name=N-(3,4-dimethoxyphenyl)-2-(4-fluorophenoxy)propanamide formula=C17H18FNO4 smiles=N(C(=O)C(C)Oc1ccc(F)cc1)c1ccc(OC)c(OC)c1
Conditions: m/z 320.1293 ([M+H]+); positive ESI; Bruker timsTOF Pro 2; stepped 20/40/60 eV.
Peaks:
Intense, >30%: 134.061, 138.056, 139.056, 162.056, 177.079, 208.098, 209.105
Moderate, 5-30%: 110.061, 149.084, 153.079, 154.087, 165.092
Collision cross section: 178.6
